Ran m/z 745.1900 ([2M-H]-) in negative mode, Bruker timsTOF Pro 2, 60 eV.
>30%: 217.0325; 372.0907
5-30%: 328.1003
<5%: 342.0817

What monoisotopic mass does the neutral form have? 373.0984. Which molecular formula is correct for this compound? C19H19NO5S. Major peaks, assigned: 372.0907 C19H18NO5S-; 328.1003 C18H18NO3S-. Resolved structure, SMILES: CC1(C(=O)O)CCN(C(=O)c2ccc(-c3ccc4c(c3)OCCO4)s2)C1.
